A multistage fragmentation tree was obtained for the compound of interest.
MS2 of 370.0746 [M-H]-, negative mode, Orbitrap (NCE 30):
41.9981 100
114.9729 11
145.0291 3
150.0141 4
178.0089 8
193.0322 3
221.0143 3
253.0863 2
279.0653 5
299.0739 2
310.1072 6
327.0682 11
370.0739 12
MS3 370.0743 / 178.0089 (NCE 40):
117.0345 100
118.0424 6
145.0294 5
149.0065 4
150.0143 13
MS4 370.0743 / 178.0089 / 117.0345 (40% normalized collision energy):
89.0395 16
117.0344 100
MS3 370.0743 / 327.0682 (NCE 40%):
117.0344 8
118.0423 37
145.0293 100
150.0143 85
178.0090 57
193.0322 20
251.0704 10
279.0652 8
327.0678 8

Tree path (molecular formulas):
C19H16NO5S-, minus C10H10NO3 gives C9H6O2S-, minus CHOS gives C8H5O-
C19H16NO5S-, minus CHNO gives C18H15O4S-
Question: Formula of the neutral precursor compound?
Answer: C19H17NO5S
Question: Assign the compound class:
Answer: Organooxygen compounds / Carbonyl compounds
Question: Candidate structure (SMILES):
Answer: COc1cccc(C(=O)COc2ccc(CC3SC(=O)NC3=O)cc2)c1
